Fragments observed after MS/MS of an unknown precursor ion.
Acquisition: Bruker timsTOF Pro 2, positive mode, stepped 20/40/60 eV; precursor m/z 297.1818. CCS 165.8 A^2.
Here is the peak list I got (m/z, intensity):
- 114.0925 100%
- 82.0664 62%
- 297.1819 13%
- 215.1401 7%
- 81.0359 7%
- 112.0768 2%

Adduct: [M+H]+
Formula: C15H24N2O4
Name: (2S,4S)-N-[(furan-2-yl)methyl]-4-methoxy-N-(2-methoxyethyl)-1-methylpyrrolidine-2-carboxamide
Smiles: COCCN(Cc1ccco1)C(=O)C1CC(OC)CN1C
